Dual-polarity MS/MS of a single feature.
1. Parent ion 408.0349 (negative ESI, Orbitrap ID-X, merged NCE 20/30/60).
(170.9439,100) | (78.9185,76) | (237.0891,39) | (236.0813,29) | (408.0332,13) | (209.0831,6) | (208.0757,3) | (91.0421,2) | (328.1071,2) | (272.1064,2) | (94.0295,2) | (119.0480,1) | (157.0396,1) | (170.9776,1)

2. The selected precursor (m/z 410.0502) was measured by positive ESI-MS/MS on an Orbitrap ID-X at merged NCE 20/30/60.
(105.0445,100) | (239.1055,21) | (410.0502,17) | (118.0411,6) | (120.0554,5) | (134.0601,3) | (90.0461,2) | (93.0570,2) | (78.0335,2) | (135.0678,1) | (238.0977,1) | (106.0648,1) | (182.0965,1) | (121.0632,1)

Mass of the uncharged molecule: 409.0422 from 408.0349 as [M-H]-; 409.0429 from 410.0502 as [M+H]+.
Formula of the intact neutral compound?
C20H16BrN3O2
For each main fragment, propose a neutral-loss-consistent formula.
from the [M+H]+ precursor, 120.0554 C6H6N3+; 105.0445 C6H5N2+
Enter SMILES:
O=C(NN=Cc1ccncc1)c1ccc(COc2ccccc2Br)cc1
